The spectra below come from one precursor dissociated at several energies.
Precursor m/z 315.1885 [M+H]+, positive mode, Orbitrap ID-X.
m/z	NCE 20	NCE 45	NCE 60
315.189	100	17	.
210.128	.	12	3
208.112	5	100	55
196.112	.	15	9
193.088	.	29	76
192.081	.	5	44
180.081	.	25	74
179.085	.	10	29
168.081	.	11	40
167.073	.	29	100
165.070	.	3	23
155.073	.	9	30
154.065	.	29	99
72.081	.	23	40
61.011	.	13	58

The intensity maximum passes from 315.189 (C19H27N2S+) at low energy to 167.073 (C12H9N+) at high energy.
FORMULA: C19H26N2S
CLASS: Indoloquinolines
SMILES: CCCN1CC(CSC)CC2c3cccc4[nH]cc(c34)CC21
NAME: pergolide
